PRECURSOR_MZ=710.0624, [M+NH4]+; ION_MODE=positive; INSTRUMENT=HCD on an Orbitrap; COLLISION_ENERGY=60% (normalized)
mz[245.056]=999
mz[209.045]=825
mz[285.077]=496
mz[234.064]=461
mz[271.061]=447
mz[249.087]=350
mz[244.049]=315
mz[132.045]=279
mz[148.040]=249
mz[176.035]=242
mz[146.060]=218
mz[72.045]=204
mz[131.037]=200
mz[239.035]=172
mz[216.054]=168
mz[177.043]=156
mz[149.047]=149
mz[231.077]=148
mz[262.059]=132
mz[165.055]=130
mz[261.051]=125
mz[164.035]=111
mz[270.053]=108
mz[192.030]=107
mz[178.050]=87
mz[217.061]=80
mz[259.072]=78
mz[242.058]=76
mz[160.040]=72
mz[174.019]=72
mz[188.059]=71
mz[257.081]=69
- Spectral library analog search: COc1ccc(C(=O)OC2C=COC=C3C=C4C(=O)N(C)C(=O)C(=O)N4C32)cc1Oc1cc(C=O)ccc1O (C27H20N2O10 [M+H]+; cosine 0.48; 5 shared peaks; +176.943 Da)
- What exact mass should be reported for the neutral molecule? 692.0263
- MolecularFormula: C28H24N2O11S4
- Which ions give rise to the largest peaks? 259.072 C13H11N2O4+, 249.087 C12H13N2O4+, 245.056 C12H9N2O4+, 231.077 C12H11N2O3+, 217.061 C11H9N2O3+, 165.055 C9H9O3+, 72.045 C3H6NO+
- So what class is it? Benzenoids > Benzene and substituted derivatives > Diphenylethers
- SMILES: COc1ccc(C(=O)OC2C=COC=C3C2N2C(=O)C4(OC)SSSSC2(C(=O)N4C)C3O)cc1Oc1cc(C=O)ccc1O
